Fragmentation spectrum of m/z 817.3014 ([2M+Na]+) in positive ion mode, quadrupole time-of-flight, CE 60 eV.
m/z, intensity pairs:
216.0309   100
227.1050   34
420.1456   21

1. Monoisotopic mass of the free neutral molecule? 397.1559
2. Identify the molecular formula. C19H27NO6S
3. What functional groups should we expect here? ester; amide; sulfone; phenol; benzene ring
4. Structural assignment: C(C)(C)c1cc(C(C)C)cc(C(=O)OCC(=O)NC2CCS(=O)(=O)C2)c1O
